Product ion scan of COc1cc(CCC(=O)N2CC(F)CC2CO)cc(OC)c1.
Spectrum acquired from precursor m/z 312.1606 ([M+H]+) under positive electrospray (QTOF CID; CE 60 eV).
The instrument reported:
77.039 742
79.055 338 C6H7+
80.050 75
82.066 317 C5H8N+
91.055 817 C7H7+
102.072 478 C5H9FN+
103.055 442 C8H7+
105.070 393 C8H9+
107.049 72 C7H7O+
108.057 157 C7H8O+
118.042 75 C5H7FO2+
119.049 65 C8H7O+
120.057 144 C8H8O+
120.082 108 C5H11FNO+
121.065 537 C8H9O+
135.080 88 C9H11O+
136.052 107
150.068 159
151.076 999 C9H11O2+
165.092 122
Collision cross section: 164.5
